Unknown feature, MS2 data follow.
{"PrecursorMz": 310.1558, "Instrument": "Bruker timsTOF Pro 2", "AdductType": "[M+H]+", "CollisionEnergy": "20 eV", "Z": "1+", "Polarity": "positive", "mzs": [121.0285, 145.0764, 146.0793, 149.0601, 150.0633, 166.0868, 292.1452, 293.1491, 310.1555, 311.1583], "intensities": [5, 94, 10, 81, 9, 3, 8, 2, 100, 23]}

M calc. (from [M+H]+): 310.1558 - 1.0073 = 309.1485 Da
The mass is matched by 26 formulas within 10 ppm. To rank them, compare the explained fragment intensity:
C18H19N3O2 +2.6 ppm, 81%
C8H17F2N9O2 +3.9 ppm, 79%
C15H20FN3O3 -1.1 ppm, 78%
C15H23N3O2S -8.3 ppm, 78%
Best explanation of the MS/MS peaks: C18H19N3O2 (+2.6 ppm, RDBE 11).
My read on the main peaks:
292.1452 C18H18N3O+, loss of water (H2O)
149.0601 C9H9O2+, loss of C9H11N3
145.0764 C9H9N2+, loss of C9H11NO2
121.0285 C7H5O2+, loss of C11H15N3
Putative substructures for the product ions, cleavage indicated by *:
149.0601 *C(=O)c1ccc(OCC)cc1
145.0764 *CCc1nc2ccccc2[nH]1
121.0285 *Oc1ccc(C(*)=O)cc1
Candidate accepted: CCOc1ccc(C(=O)NCCc2nc3ccccc3[nH]2)cc1, C18H19N3O2.
